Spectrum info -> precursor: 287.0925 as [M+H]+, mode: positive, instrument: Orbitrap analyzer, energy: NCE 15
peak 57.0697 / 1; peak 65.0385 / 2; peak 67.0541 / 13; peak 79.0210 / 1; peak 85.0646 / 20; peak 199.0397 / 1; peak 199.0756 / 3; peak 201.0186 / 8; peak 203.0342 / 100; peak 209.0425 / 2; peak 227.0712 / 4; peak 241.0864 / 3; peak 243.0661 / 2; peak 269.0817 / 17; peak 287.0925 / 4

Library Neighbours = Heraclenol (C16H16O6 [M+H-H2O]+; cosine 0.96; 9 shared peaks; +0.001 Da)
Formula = C16H14O5
Fragments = 269.0817 C16H13O4+; 203.0342 C11H7O4+; 85.0646 C5H9O+
Np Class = Shikimates and Phenylpropanoids / Coumarins / Furocoumarins
Smiles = CC1(C)OC1COc1c2occc2cc2ccc(=O)oc12
Name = Heraclenin
